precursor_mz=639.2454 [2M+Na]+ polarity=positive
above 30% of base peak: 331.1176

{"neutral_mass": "308.1273", "formula": "C17H16N4O2", "instrument": "Bruker timsTOF Pro 2", "collision_energy": "20 eV", "ccs": "230.4"}
